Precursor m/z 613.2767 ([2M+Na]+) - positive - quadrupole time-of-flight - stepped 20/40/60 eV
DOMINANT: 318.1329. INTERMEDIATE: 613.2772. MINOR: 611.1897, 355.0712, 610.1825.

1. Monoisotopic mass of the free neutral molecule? 295.1433
2. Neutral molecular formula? C16H17N5O
3. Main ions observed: 318.1329 C16H17N5NaO+
